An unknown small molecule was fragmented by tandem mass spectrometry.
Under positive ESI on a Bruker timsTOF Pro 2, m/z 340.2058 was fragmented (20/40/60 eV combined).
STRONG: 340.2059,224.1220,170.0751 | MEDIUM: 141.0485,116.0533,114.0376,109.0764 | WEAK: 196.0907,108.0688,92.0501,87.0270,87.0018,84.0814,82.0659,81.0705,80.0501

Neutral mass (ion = [M+H]+): 340.2058 - 1.0073 = 339.1985 Da.
Even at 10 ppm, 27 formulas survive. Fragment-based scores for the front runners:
C17H29N3O2S +1.4 ppm, 97%
C10H26FN9OS +5.9 ppm, 95%
C13H25N9S +9.3 ppm, 97%
The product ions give C17H29N3O2S and C13H25N9S the same support; formula: C17H29N3O2S (+1.4 ppm, RDBE 5).
Assigned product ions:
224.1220 C11H18N3S+, loss of C6H12O2
170.0751 C7H12N3S+, loss of C10H18O2
141.0485 C6H9N2S+, loss of C11H21NO2
87.0018 C2H3N2S+, loss of C15H27NO2
Which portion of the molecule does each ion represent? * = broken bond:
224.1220 *C1CCN(c2nc(CC(C)C)ns2)CC1
141.0485 *c1nc(CC(C)C)ns1
87.0018 *c1nsc(*)n1
The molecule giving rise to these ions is CC(C)Cc1nsc(N2CCC(OCC3CCCCO3)CC2)n1 (C17H29N3O2S).
Record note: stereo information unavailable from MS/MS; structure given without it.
